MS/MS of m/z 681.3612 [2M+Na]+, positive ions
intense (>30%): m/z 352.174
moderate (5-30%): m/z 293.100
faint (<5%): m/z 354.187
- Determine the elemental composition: C17H23N5O2
- Instrument: Bruker timsTOF Pro 2
- CE: 60 eV
- Collision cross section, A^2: 256.9
